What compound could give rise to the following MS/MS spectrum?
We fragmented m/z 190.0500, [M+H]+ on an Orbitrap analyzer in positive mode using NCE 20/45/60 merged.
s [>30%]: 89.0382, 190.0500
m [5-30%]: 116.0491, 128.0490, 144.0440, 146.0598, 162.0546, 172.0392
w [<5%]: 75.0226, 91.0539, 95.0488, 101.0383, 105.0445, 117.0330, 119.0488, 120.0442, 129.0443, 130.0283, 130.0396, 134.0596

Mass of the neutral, [M+H]+ basis: 190.0500 - 1.0073 = 189.0427 Da
3 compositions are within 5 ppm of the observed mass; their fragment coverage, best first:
C10H7NO3 +0.7 ppm, 96%
C8H9F2NS +1.8 ppm, 28%
C5H10F3NOS -4.2 ppm, 0%
Peak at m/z 172.0392: consistent with C10H6NO2+ from C10H7NO3, impossible for C8H9F2NS.
Top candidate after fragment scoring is C10H7NO3 at +0.7 ppm with RDBE 8.
Can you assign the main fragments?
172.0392 C10H6NO2+, loss of water (H2O)
162.0546 C9H8NO2+, loss of carbon monoxide (CO)
146.0598 C9H8NO+, loss of carbon dioxide (CO2)
144.0440 C9H6NO+, loss of formic acid (or H2O + CO) (CH2O2)
128.0490 C9H6N+, loss of CH2O3
116.0491 C8H6N+, loss of C2H2O3
Fragment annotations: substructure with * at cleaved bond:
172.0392 *C(=O)c1c[nH]c(=O)c2ccccc12
146.0598 *c1c[nH]c(=O)c2ccccc12
144.0440 *c1c[nH]c(=O)c2ccccc12
Compound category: Isoquinolines and derivatives
All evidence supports C10H7NO3 with the connectivity O=C(O)c1c[nH]c(=O)c2ccccc12.
